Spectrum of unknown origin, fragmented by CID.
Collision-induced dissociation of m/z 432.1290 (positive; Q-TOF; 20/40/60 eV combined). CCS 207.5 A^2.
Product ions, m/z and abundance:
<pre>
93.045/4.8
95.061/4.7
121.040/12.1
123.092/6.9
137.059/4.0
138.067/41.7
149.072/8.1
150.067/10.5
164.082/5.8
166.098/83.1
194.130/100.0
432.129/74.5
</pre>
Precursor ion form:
[M+H]+
Write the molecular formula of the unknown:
C21H26BrN3O2
2D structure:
CCN(CC)c1ccc(C(=O)NC2(c3cccc(Br)c3)CCOCC2)cn1
